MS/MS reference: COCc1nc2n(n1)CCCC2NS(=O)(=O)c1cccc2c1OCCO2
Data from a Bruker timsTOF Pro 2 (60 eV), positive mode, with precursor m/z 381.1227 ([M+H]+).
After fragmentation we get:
- big peaks [>30%]: 107.0135 [C6H3O2+] 136.0881 [C7H10N3+] 150.0908 68.0500 [C4H6N+] 134.0723 [C7H8N3+] 82.0406 [C3H4N3+] 216.0767 165.0553 160.0518 149.0833 [C7H9N4+]
- mid-size peaks [5-30%]: 166.0981 [C8H12N3O+] 83.0482
Ion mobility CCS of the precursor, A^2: 185.4
